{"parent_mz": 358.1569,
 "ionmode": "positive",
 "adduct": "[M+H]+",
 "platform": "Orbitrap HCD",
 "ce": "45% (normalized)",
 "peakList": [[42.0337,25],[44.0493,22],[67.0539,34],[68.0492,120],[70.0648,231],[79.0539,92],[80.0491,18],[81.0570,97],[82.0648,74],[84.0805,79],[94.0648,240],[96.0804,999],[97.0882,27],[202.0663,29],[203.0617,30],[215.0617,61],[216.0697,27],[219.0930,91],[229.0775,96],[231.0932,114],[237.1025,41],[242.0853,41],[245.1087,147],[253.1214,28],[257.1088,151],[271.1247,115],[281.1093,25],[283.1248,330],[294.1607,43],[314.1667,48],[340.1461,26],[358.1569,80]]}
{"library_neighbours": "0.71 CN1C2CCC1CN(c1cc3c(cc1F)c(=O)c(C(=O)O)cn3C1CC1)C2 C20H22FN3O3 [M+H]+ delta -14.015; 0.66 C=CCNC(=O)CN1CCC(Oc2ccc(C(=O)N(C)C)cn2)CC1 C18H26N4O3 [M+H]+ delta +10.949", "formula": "C19H20FN3O3", "class": "Quinoline carboxylic acids", "smiles": "CN1CC2CC1CN2c1cc2c(cc1F)c(=O)c(C(=O)O)cn2C1CC1", "name": "Danofloxacin"}
